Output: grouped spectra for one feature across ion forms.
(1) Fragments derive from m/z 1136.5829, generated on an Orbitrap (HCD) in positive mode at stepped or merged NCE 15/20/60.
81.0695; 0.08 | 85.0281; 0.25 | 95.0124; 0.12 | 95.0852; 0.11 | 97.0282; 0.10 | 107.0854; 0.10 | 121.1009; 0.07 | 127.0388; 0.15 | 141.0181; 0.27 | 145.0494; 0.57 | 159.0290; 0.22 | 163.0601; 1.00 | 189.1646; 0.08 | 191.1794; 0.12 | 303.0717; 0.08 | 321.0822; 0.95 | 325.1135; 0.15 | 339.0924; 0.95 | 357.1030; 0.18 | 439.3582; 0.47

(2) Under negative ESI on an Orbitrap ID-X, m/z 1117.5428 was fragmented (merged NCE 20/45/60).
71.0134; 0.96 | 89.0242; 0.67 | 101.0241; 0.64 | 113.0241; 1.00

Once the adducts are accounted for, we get 1118.5491 from 1136.5829 as [M+NH4]+, 1118.5501 from 1117.5428 as [M-H]-.
Question: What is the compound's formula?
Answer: C54H86O24
Question: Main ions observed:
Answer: from the [M+NH4]+ precursor, 163.0601 C6H11O5+; 159.0290 C6H7O5+; 145.0494 C6H9O4+; 141.0181 C6H5O4+; 85.0281 C4H5O2+
Question: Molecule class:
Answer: Lipids and lipid-like molecules > Prenol lipids > Terpene glycosides
Question: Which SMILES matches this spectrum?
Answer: CC1(C)CCC2(C(=O)OC3OC(CO)C(O)C(O)C3O)CCC3(C)C(=CCC4C5(C)CCC(OC6OC(C(=O)O)C(OC7OC(CO)C(O)C(O)C7O)C(OC7OC(CO)C(O)C(O)C7O)C6O)C(C)(C)C5CCC43C)C2C1
